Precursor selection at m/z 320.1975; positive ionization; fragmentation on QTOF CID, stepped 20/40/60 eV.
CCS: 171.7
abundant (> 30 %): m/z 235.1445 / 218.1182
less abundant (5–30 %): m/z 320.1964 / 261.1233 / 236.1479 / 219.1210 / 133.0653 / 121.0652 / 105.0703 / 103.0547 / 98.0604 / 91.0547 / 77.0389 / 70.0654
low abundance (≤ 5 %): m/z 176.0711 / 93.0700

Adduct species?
[M+H]+
Neutral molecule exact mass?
319.1896
Precursor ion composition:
C17H26N3O3+
Base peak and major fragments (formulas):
235.1445 C13H19N2O2+, 218.1182 C13H16NO2+, 133.0653 C9H9O+, 121.0652 C8H9O+, 103.0547 C8H7+
What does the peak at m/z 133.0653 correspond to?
C9H9O+
What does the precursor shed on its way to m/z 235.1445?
C4H7NO
Any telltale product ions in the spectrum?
91.0547 = benzyl/tropylium; 77.0389 = phenyl
Chemical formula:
C17H25N3O3
What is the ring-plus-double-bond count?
7
Functional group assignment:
amide, urea, benzene ring
Elucidated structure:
CC(C)NC(=O)NCCc1ccc(OCC(=O)NC2CC2)cc1
